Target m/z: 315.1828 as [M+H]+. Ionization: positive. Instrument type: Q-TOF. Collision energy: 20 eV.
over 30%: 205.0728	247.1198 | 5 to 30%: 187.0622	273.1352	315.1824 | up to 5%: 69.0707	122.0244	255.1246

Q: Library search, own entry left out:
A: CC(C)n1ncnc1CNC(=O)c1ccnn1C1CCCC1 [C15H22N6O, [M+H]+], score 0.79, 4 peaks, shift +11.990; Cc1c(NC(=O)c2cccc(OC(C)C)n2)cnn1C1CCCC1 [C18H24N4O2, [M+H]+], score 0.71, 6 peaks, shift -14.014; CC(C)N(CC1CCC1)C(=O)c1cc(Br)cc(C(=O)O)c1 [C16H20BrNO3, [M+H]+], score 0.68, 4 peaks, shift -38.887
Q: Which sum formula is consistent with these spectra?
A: C17H22N4O2
Q: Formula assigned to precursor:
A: C17H23N4O2+
Q: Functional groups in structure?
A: amide; pyridine; pyrazole
Q: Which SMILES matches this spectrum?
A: CC(C)Oc1cccc(C(=O)Nc2cnn(C(C)C3CC3)c2)n1
Q: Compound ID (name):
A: N-[1-(1-cyclopropylethyl)-1H-pyrazol-4-yl]-6-(propan-2-yloxy)pyridine-2-carboxamide
